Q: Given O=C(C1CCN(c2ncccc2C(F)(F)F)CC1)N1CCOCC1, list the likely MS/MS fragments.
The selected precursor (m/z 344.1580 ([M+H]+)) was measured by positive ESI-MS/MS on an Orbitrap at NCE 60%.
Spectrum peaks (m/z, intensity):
strong (>30%): 175.0480
medium (5-30%): 128.0307 126.0350 182.1178 88.0757 201.0637 67.0542 70.0287
